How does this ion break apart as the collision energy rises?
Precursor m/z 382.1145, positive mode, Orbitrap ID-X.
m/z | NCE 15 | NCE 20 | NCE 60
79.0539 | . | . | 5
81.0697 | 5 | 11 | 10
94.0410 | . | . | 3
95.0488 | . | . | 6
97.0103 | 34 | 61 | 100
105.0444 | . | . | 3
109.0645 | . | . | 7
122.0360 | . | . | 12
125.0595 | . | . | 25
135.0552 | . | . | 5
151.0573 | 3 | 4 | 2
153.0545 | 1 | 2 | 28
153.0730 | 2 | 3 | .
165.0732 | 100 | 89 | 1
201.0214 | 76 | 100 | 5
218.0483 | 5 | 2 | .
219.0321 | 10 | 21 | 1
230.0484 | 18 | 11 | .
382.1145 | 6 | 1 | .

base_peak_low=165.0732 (C10H13S+); base_peak_high=97.0103 (C5H5S+)
1. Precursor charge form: [M+H]+
2. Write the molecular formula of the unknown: C18H23NO4S2
3. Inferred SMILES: COc1ccc(S(=O)(=O)NCC2(c3cccs3)CCCC2)c(OC)c1
